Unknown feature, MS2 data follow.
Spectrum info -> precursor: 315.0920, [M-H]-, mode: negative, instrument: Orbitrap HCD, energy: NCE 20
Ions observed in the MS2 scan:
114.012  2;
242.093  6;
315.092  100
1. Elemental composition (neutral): C15H16N4O2S
2. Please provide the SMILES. Cc1nnc(NC(=O)C2CC(=O)N(Cc3ccccc3)C2)s1
3. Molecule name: 1-benzyl-N-(5-methyl-1,3,4-thiadiazol-2-yl)-5-oxo-3-pyrrolidinecarboxamide
